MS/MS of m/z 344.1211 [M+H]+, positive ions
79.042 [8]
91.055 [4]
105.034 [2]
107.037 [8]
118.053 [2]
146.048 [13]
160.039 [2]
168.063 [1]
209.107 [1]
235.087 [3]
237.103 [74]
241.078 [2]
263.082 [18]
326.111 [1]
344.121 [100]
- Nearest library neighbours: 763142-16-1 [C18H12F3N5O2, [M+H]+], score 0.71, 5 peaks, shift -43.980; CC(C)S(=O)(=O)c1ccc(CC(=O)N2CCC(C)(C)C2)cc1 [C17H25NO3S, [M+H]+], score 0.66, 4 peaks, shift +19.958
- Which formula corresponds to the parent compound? C18H15F2N3O2
- For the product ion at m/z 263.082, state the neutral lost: C2H5F2N
- Fingerprint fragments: 91.055 = benzyl/tropylium
- Give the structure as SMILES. O=C(c1cc(-c2ccncc2)on1)N(Cc1ccccc1)CC(F)F
- Which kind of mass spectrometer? Bruker timsTOF Pro 2
- CE: 20 eV
- Collision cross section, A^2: 190.4
